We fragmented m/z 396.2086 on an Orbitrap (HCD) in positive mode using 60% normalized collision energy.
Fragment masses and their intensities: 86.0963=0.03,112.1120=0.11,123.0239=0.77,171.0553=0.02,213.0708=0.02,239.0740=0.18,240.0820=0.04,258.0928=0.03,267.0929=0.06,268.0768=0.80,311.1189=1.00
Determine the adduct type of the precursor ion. [M+H]+. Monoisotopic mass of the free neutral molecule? 395.2009. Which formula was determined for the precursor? C23H27FN3O2+. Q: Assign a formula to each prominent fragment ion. 311.1189 C18H16FN2O2+, 268.0768 C16H11FNO2+, 267.0929 C16H12FN2O+, 240.0820 C15H11FNO+, 239.0740 C15H10FNO+, 123.0239 C7H4FO+, 112.1120 C7H14N+, 86.0963 C5H12N+. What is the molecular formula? C23H26FN3O2. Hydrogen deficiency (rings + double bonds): 12. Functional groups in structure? amide; tertiary amine; benzene ring; piperidine; aryl fluoride. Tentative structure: N1(CCNC(=O)c2ccc3c(c2)N(C(=O)c2ccc(F)cc2)CC3)CCCCC1.
